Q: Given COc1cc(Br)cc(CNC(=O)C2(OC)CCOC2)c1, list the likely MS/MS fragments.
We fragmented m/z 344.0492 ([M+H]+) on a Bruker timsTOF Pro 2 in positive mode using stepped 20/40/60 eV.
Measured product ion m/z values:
strong (>30%): 198.976
medium (5-30%): 89.039 90.047 91.055 101.060 168.965 241.981 344.050
weak (<5%): 71.050 92.063 120.058 216.002
